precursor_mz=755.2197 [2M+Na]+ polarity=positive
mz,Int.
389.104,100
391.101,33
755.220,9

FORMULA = C18H20ClFN2O3
INSTRUMENT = Bruker timsTOF Pro 2
COLLISION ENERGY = 20 eV
CCS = 259.4
